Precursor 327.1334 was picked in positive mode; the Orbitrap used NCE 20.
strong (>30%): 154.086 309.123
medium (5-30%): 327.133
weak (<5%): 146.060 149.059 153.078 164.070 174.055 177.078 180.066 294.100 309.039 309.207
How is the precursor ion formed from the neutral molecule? [M+H]+
MONOISOTOPIC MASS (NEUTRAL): 326.1267
Possible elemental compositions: C18H18N2O4 (-1.6 ppm), C8H20Cl2N10 (+3.6 ppm), C8H19ClF4N6O (+5.0 ppm); 27 CHNOPSFCl formulas within 5 ppm
What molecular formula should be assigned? C18H18N2O4
Assign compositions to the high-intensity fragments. 309.123 C18H17N2O3+, 177.078 C10H11NO2+, 154.086 C8H12NO2+
